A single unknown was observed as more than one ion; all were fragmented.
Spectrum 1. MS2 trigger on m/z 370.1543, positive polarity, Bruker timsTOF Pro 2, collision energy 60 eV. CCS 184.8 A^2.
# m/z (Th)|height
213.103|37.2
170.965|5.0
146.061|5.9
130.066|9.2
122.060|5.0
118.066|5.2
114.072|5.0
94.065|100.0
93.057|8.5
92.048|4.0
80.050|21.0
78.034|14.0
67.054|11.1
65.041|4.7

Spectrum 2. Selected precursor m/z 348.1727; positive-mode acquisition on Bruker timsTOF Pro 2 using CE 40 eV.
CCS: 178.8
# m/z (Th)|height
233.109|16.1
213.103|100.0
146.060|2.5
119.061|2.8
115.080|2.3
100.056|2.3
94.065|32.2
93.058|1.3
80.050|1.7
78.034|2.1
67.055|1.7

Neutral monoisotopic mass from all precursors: 347.1651 from 370.1543 as [M+Na]+; 347.1654 from 348.1727 as [M+H]+.
{"formula": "C18H22FN3O3", "fragments": "from the [M+H]+ precursor, 233.109 C13H14FN2O+, 213.103 C10H14FN2O2+, 94.065 C6H8N+", "smiles": "N#Cc1ccccc1OCCN1CC(F)CC1C(=O)N1CCOCC1"}
